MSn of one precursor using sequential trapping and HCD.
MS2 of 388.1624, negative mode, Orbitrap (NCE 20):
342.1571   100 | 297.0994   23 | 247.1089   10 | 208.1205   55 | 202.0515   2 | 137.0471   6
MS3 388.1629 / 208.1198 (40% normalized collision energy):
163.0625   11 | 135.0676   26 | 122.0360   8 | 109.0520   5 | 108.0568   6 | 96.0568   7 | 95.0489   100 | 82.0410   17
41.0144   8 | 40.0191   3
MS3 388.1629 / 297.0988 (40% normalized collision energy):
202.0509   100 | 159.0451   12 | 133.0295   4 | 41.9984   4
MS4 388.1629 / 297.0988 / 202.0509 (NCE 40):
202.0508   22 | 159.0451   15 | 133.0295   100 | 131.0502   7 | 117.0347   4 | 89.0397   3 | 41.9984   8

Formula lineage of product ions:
C18H22N5O5-, minus C9H8O4 gives C9H14N5O-
C18H22N5O5-, minus C3H9NO2 gives C15H13N4O3-, minus C4H5N3 gives C11H8NO3-
ADDUCT	[M+HCOO]-
FORMULA	C17H21N5O3
SMILES	Cc1nnc2n1CC(C(=O)N(C)C)N(C(=O)Cc1cccc(O)c1)C2
